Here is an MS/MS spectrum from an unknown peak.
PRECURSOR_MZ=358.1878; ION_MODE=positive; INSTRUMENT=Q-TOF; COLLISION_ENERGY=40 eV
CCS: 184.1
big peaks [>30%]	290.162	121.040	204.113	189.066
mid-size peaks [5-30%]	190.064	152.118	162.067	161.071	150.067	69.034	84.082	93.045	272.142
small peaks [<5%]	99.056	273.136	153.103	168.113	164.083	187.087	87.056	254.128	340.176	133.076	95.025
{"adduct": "[M+H]+", "neutral_mass": "357.1801", "precursor_ion": "C18H24N5O3+", "fragments": "290.162 C14H20N5O2+, 204.113 C11H14N3O+, 189.066 C10H9N2O2+, 162.067 C8H8N3O+, 161.071 C9H9N2O+, 152.118 C8H14N3+, 150.067 C7H8N3O+, 121.040 C6H5N2O+", "diagnostic_ions": "84.082 = tetrahydropyridinium (piperidine type)", "formula": "C18H23N5O3", "rdbe": "10", "groups": "amide, urea, pyridine, piperidine", "smiles": "C1CNC(=O)N1C1CCCN(C(=O)c2ccnc(NC(=O)C3CC3)c2)C1"}
